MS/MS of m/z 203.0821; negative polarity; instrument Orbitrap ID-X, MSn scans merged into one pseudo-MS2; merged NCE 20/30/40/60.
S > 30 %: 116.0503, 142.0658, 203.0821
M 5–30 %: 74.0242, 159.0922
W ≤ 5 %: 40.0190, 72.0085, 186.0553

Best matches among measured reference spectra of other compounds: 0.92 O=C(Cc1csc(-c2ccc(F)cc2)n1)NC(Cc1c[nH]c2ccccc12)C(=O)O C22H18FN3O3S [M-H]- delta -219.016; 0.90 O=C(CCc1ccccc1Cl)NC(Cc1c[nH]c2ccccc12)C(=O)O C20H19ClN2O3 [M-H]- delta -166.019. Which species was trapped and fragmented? [M-H]-. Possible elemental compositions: C6H13ClN6 (+1.7 ppm), C11H12N2O2 (-2.5 ppm), C6H12F4N2O (+3.9 ppm). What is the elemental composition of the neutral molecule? C11H12N2O2. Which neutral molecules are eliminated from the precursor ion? CO2 (carbon dioxide) to 159.0922. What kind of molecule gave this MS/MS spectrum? Indolyl carboxylic acids and derivatives. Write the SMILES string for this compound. c1ccc2c(CC(N)C(=O)O)c[nH]c2c1. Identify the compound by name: L-tryptophan. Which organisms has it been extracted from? Atractylodes lancea, Solanum lycopersicum, Caenorhabditis elegans and others.
